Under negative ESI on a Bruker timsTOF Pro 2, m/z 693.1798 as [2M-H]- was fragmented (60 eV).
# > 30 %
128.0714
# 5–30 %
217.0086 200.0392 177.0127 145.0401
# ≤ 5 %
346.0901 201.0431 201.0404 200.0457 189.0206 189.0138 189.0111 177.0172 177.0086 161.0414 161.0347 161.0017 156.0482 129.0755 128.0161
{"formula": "C16H17N3O4S", "smiles": "O=C(O)C1CCN(C(=O)CSc2nnc(-c3ccccc3)o2)CC1"}
